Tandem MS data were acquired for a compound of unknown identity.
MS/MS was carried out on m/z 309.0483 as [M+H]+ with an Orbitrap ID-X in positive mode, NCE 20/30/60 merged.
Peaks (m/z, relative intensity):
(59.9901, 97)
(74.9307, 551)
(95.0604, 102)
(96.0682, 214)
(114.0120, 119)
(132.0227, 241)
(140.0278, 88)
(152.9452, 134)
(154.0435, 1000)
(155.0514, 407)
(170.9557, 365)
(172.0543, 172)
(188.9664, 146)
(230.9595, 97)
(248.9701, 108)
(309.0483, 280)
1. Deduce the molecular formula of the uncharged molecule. C12H12N4O2S2
2. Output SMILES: C=CCn1c(CSc2ccccc2[N+](=O)[O-])n[nH]c1=S
